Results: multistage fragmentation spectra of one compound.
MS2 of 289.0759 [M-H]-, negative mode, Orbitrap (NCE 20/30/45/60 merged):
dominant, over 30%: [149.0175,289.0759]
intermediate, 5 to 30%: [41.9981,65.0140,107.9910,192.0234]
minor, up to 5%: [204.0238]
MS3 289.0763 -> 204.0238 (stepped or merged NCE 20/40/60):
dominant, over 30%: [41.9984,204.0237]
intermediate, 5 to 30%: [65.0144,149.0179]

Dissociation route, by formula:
C13H13N4O2S- -(C4H7NO)-> C9H6N3OS-
Question: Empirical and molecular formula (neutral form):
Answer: C13H14N4O2S
Question: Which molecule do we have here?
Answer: 1-[3-(thiophen-2-yl)-1H-pyrazole-5-carbonyl]pyrrolidine-3-carboxamide
Question: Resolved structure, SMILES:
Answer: O=C(N)C1CCN(C(=O)c2cc(-c3cccs3)[nH]n2)C1
